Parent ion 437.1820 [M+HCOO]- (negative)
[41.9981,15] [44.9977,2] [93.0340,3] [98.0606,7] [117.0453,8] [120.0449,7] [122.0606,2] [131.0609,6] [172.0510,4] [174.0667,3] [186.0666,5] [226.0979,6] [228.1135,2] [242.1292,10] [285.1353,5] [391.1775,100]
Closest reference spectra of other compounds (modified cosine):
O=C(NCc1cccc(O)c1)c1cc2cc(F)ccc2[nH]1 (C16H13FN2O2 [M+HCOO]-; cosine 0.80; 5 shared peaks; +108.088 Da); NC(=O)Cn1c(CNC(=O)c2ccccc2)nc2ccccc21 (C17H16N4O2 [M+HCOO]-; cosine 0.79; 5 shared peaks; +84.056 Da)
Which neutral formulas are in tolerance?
C12H30FN4O7P (+0.5 ppm), C12H22F2N10O3 (-1.6 ppm), C18H29FO8 (-2.2 ppm), C14H25F5N4O3 (-2.3 ppm), C22H24N4O3 (-2.7 ppm); 47 CHNOPSFCl formulas within 5 ppm
What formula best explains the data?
C22H24N4O3
Assigned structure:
COc1ccccc1CNC(=O)C1CCCN(C(=O)c2ccc3[nH]ncc3c2)C1
Instrument:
Orbitrap ID-X
Energy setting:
NCE 15/20/60 merged
